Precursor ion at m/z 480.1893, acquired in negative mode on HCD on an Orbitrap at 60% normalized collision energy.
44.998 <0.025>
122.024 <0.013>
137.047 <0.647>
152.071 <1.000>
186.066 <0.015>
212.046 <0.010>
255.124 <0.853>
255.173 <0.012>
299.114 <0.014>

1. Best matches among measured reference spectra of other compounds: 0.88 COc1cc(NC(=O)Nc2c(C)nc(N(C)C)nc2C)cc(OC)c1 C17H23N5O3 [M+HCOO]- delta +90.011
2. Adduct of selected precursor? [M+HCOO]-
3. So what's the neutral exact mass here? 435.1907
4. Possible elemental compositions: C23H25N5O4 (+1.0 ppm), C13H34N5O7PS (-1.3 ppm), C21H27F2N5OS (+1.5 ppm), C19H32F2N3O2PS (-2.3 ppm), C18H25F4N5O3 (+4.0 ppm); 69 CHNOPSFCl formulas within 5 ppm
5. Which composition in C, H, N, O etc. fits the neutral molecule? C23H25N5O4
6. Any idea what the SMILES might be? COc1cc(NC(=O)Nc2cccc(-c3ccc(N4CCOCC4)nn3)c2)cc(OC)c1
7. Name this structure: 3-(3,5-DIMETHOXYPHENYL)-1-{3-[6-(MORPHOLIN-4-YL)PYRIDAZIN-3-YL]PHENYL}UREA
